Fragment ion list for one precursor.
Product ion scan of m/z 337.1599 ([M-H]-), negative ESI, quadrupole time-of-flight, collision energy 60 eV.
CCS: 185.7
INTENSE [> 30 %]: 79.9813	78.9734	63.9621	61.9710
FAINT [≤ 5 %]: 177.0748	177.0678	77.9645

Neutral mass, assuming [M-H]-: 337.1599 + 1.0073 = 338.1672 Da.
Mass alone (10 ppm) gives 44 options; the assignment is C17H26N2O3S, error +2.3 ppm, RDBE 6.
Interpretation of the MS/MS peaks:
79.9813 H2NO2S-, loss of C17H23NO
78.9734 HNO2S-, loss of C17H24NO
63.9621 O2S-, loss of C17H25N2O
61.9710 NOS-, loss of C17H25NO2
Portions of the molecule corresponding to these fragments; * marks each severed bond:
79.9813 *S(N)(=O)=O
78.9734 *S(N)(=O)=O
What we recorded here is {1-[3-(2,4-dimethylphenyl)propanoyl]piperidin-4-yl}methanesulfonamide, with formula C17H26N2O3S and SMILES Cc1ccc(CCC(=O)N2CCC(CS(N)(=O)=O)CC2)c(C)c1.
